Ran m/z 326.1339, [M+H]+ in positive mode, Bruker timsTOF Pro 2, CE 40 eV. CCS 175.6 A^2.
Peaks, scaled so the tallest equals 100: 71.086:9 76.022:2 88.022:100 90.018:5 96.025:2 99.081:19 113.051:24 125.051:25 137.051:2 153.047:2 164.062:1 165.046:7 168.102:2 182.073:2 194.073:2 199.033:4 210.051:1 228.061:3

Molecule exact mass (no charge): 325.1260. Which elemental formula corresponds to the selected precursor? C15H21FN3O2S+. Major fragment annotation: 125.051 C6H6FN2+; 113.051 C5H6FN2+; 88.022 C3H6NS+. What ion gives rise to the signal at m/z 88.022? C3H6NS+. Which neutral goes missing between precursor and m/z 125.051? C9H15NO2S. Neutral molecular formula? C15H20FN3O2S. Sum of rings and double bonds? 7. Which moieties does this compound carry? amide, thioether, pyridine, aryl fluoride. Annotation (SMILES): CC(C)(C)CC(=O)N1CSCC1C(=O)Nc1ccc(F)cn1.
